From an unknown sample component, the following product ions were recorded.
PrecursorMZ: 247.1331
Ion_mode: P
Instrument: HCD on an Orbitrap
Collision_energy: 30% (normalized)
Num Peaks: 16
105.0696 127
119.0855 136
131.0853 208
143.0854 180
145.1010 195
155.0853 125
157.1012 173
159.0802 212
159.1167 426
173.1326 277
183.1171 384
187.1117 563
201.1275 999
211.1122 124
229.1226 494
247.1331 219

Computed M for [M+H-2H2O]+: 247.1331 + 35.0139 = 282.1470
Candidates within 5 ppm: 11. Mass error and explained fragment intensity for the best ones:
C15H22O5 +0.8 ppm, 97%
C8H22N6O3S -1.6 ppm, 13%
C12H23FO6 -3.2 ppm, 41%
C10H23ClN4O3 +3.8 ppm, 17%
C9H23N4O4P +4.5 ppm, 57%
C15H22O5 explains m/z 183.1171 as C14H15+, a fragment for which C9H23N4O4P has no subformula.
Best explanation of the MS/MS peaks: C15H22O5 (+0.8 ppm, RDBE 5).
Assign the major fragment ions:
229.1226 C15H17O2+, loss of water (H2O)
201.1275 C14H17O+, loss of formic acid (or H2O + CO) (CH2O2)
187.1117 C13H15O+, loss of acetic acid (C2H4O2)
183.1171 C14H15+, loss of CH4O3
173.1326 C13H17+, loss of C2H2O3
159.1167 C12H15+, loss of C3H4O3
159.0802 C11H11O+, loss of C4H8O2
The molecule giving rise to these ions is C=C1C(=O)OC2C1CCC(C)C(CCC(=O)O)C2(C)O (C15H22O5).
Based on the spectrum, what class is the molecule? Prenol lipids / Terpene lactones
